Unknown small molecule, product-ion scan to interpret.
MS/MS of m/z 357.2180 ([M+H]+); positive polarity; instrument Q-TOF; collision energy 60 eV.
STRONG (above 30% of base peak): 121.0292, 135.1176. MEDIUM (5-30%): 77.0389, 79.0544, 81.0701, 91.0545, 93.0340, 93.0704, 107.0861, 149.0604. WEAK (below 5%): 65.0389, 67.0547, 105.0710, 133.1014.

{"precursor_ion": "C21H29N2O3+", "formula": "C21H28N2O3", "rdbe": "9", "smiles": "CCOc1ccc(C(=O)NCC(=O)NC23CC4CC(CC(C4)C2)C3)cc1"}
